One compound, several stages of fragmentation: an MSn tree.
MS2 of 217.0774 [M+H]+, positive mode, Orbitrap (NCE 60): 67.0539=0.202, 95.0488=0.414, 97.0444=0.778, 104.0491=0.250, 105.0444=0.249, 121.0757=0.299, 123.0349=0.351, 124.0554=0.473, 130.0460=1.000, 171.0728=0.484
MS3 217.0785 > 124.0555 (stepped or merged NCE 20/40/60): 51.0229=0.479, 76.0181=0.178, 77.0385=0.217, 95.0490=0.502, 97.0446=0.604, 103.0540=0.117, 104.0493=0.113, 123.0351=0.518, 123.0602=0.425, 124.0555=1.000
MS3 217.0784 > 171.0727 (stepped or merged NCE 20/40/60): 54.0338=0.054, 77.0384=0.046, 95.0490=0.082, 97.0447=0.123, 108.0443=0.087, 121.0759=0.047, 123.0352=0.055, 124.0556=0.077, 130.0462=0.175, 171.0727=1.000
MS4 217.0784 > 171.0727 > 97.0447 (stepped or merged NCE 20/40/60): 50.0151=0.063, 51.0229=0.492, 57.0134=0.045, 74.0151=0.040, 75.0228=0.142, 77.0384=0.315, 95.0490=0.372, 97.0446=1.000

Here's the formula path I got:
C9H11F2N2O2+ -(C2H4FNO2)-> C7H7FN+
C9H11F2N2O2+ -(CH2O2)-> C8H9F2N2+
{"formula": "C9H10F2N2O2", "smiles": "O=C(O)Cn1nc(C(F)F)c2c1CCC2"}
